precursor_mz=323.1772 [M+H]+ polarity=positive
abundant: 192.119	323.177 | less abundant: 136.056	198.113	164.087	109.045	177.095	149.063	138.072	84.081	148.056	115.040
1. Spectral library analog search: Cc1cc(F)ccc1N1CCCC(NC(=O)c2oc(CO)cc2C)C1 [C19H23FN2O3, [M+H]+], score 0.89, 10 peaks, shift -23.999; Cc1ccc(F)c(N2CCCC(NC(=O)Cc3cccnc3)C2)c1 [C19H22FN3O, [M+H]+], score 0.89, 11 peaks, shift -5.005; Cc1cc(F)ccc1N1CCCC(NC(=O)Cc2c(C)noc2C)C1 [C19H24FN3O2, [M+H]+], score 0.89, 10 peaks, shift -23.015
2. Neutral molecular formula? C17H23FN2O3
3. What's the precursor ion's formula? C17H24FN2O3+
4. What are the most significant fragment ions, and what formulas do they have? 198.113 C10H16NO3+, 192.119 C12H15FN+, 177.095 C11H12FN+, 164.087 C10H11FN+, 149.063 C9H8FN+, 138.072 C8H9FN+, 136.056 C8H7FN+, 109.045 C7H6F+
5. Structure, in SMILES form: c1cc(F)cc(C)c1N1CCCC(NC(=O)CCC(=O)OC)C1
6. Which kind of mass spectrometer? Bruker timsTOF Pro 2
7. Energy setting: stepped 20/40/60 eV
8. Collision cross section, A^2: 173.5
